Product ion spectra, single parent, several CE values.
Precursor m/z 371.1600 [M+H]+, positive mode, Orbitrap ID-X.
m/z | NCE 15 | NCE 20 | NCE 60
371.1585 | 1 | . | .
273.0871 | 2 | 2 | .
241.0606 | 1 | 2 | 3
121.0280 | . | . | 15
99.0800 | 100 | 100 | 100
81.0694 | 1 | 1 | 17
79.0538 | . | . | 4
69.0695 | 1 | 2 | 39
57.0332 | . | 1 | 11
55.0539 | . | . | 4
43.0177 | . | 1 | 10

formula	C20H22N2O5
smiles	COC(=O)c1ccc(NC(=O)c2ccnc(OCC3CCOCC3)c2)cc1
